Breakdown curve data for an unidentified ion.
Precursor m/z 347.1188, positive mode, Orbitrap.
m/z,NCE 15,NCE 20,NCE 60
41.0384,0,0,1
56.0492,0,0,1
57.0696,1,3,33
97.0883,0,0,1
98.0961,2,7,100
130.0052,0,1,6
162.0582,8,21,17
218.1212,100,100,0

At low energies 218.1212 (C10H20NO2S+) dominates the spectrum; 98.0961 (C6H12N+) does so at high energies.
Question: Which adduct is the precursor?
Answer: [M+H]+
Question: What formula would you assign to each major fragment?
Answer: 218.1212 C10H20NO2S+, 162.0582 C6H12NO2S+, 98.0961 C6H12N+, 57.0696 C4H9+
Question: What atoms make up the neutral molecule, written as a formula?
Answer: C15H23ClN2O3S
Question: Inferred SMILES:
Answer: CC(C)CS(=O)(=O)N1CCC(COc2ccncc2Cl)CC1
